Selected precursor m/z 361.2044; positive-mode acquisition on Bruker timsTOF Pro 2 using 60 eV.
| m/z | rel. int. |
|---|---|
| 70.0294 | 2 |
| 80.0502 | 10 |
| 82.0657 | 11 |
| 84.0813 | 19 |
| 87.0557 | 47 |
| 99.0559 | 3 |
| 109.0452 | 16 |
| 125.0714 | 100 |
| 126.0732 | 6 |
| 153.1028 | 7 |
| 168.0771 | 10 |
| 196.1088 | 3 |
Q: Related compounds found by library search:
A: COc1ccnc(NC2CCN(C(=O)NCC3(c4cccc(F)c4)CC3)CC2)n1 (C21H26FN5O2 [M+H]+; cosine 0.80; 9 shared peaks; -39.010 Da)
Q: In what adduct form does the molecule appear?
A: [M+H]+
Q: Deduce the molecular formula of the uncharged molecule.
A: C19H25FN4O2
Q: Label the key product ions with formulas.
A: 125.0714 C6H9N2O+; 87.0557 C3H7N2O+; 84.0813 C5H10N+
Q: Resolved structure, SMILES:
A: O=C(NC1CC(c2ccccc2F)C1)N1CCC(N2CCNC2=O)CC1
